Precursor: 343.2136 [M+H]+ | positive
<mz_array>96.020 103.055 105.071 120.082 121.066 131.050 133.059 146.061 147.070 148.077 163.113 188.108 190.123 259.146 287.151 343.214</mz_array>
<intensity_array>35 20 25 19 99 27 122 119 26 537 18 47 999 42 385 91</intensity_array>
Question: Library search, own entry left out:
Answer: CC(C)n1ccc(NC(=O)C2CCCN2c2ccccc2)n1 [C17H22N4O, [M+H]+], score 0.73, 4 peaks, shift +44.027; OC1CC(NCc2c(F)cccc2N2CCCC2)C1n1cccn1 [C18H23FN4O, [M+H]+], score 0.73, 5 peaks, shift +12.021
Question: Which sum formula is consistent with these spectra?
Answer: C19H26N4O2
Question: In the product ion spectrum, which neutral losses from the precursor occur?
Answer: C4H8 (butene) to 287.151
Question: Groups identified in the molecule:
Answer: amide, benzene ring
Question: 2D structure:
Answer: CCCOc1ccc2c(c1)CCN(C(=O)c1cn(C(C)(C)C)nn1)C2
Question: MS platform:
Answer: Bruker timsTOF Pro 2
Question: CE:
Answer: 20/40/60 eV combined
Question: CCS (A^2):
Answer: 193.9
